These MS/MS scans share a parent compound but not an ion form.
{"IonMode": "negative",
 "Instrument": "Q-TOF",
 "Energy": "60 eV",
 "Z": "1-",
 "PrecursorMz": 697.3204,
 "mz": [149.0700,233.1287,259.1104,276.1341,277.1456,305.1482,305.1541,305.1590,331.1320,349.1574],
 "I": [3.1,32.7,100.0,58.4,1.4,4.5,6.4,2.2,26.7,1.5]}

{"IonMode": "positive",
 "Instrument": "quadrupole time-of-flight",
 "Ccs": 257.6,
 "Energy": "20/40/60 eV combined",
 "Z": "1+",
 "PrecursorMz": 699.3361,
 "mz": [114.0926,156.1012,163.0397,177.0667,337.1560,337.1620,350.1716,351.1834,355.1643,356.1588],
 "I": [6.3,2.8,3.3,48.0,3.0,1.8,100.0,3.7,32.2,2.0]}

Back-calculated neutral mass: 349.1638 from 697.3204 as [2M-H]-; 349.1644 from 699.3361 as [2M+H]+.
State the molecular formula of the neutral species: C17H23N3O5. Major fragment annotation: from the [2M+H]+ precursor, 350.1716 C17H24N3O5+, 177.0667 C9H9N2O2+, 163.0397 C9H7O3+, 114.0926 C6H12NO+. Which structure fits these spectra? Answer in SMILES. NC(=O)NCc1ccc(C(=O)N(CCC(=O)O)CC2CCCO2)cc1. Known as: 3-(1-{4-[(carbamoylamino)methyl]phenyl}-N-[(oxolan-2-yl)methyl]formamido)propanoic acid.
